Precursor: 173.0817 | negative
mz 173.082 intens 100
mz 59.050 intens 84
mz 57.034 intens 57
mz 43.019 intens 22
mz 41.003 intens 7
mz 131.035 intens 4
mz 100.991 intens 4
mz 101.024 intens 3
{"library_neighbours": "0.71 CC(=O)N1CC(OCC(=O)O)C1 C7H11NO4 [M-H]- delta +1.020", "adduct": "[M-H]-", "formula": "C8H14O4", "precursor_ion": "C8H13O4-", "smiles": "CC(C)OC1(C(=O)O)CCOC1", "instrument": "Orbitrap ID-X", "collision_energy": "merged NCE 20/30/60"}
